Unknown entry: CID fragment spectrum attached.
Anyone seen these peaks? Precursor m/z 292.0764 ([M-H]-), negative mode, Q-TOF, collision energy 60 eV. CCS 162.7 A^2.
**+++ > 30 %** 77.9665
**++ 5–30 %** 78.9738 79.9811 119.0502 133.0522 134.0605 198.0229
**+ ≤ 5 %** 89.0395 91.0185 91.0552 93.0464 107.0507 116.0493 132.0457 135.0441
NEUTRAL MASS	293.0834
PRECURSOR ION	C13H14N3O3S-
FORMULA	C13H15N3O3S
GROUPS	sulfonamide; benzene ring; pyrazole
SMILES	c12c(cccc1S(=O)(=O)NC(C)c1cc[nH]n1)CCO2
NAME	N-[1-(1H-pyrazol-3-yl)ethyl]-2,3-dihydro-1-benzofuran-7-sulfonamide
